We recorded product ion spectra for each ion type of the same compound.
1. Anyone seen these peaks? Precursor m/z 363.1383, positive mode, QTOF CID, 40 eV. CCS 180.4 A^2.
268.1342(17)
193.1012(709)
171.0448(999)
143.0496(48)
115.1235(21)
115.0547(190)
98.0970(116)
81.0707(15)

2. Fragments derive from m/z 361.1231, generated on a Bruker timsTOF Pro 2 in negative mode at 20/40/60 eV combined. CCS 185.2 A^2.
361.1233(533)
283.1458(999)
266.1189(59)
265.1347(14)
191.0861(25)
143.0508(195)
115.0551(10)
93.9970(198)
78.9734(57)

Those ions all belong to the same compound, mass 362.1310 from 363.1383 as [M+H]+, 362.1304 from 361.1231 as [M-H]-.
Q: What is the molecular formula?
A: C18H22N2O4S
Q: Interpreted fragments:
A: from the [M-H]- precursor, 283.1458 C17H19N2O2-; 266.1189 C17H16NO2-; 143.0508 C10H7O-; 93.9970 CH4NO2S-; 78.9734 HNO2S-
Q: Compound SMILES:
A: CS(=O)(=O)NCC1CCCCN1C(=O)c1cc2ccccc2cc1O
